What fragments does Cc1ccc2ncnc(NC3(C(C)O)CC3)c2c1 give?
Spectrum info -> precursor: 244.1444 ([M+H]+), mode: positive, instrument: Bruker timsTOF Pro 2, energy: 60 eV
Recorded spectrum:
ProductMz: 77.039 89.039 90.047 103.055 115.055 116.050 117.058 130.064 143.061 144.068 155.061 156.067 159.092 168.069 182.073 183.084 210.103
INTENSITY: 5 34 28 10 5 31 100 12 38 34 9 6 2 3 6 5 3
